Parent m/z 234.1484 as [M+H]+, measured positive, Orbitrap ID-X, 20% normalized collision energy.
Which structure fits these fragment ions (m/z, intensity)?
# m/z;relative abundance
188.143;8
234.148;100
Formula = C14H19NO2
Fragments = 188.143 C13H18N+
Groups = carboxylic acid; tertiary amine; benzene ring; piperidine
Smiles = C1CC(C(=O)O)(c2ccccc2)CCN1CC
